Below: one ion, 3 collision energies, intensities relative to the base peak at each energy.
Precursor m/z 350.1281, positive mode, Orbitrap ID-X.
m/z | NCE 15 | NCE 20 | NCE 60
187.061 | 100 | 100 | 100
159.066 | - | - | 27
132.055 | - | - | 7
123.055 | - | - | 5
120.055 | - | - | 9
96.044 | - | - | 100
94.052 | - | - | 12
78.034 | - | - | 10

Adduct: [M+H]+
Fragments: 187.061 C9H7N4O+; 159.066 C8H7N4+; 96.044 C5H6NO+; 78.034 C5H4N+
Formula: C15H19N5O3S
Smiles: c1(N)c(C(=O)N(CC)C2CCS(=O)(=O)C2)cnn1-c1ccccn1
